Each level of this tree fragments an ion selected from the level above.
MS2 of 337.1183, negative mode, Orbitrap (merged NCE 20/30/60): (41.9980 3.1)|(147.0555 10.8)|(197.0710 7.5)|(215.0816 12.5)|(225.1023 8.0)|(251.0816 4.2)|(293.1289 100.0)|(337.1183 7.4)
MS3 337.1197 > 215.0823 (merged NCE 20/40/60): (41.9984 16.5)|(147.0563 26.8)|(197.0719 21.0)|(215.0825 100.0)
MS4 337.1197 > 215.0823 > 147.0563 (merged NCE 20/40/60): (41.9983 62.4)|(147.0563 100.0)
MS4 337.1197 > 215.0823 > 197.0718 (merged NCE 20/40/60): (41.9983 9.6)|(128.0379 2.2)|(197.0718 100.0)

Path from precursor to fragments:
C19H17N2O4- -(C7H6O2)-> C12H11N2O2- -(C4H4O)-> C8H7N2O-
C19H17N2O4- -(C7H6O2)-> C12H11N2O2- -(H2O)-> C12H9N2O-
Which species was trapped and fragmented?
[M-H]-
Which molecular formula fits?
C19H18N2O4
Structure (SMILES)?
Cc1ccc(NC(=O)c2ccccc2C(=O)O)cc1NC(=O)C1CC1
